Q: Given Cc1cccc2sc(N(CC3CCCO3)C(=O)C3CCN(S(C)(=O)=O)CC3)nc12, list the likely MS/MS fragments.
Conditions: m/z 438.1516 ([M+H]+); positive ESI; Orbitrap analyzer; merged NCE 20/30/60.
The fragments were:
67.0541 7 C5H7+,
82.0650 7 C5H8N+,
83.0729 5 C5H9N+,
84.0807 58 C5H10N+,
85.0647 9 C5H9O+,
108.0113 15 C2H6NO2S+,
162.0583 85 C6H12NO2S+,
165.0482 37 C8H9N2S+,
177.0483 6 C9H9N2S+,
190.0533 16 C7H12NO3S+,
249.1055 100 C13H17N2OS+,
438.1519 21 C20H28N3O4S2+
